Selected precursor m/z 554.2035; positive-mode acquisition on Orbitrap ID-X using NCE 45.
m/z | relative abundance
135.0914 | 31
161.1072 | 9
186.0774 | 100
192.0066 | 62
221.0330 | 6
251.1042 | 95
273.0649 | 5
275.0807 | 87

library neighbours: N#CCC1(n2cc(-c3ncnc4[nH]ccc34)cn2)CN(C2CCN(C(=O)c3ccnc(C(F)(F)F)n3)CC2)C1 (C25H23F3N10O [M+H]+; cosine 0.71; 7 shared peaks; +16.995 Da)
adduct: [M+H]+
candidate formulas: C26H23F4N9O (+0.1 ppm), C22H37ClN3O9P (+1.1 ppm), C23H38ClFN3O5PS (+3.6 ppm), C19H37ClN9O2PS2 (+4.4 ppm), C23H35F3N3O5PS (-4.5 ppm); 239 CHNOPSFCl formulas within 5 ppm
formula: C26H23F4N9O
name: Itacitinib
smiles: c1cc(C(=O)N2CCC(N3CC(CC#N)(n4cc(-c5ncnc6[nH]ccc56)cn4)C3)CC2)c(F)c(C(F)(F)F)n1
